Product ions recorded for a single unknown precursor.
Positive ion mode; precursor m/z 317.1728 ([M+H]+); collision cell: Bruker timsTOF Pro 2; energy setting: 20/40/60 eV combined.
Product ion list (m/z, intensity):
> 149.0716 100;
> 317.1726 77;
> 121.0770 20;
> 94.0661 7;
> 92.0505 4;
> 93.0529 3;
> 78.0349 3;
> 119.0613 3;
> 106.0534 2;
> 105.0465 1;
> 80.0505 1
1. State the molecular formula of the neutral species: C15H20N6O2
2. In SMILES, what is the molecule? C1(CNC(=O)c2cnccc2N(C)C)CCC(c2ncn[nH]2)O1
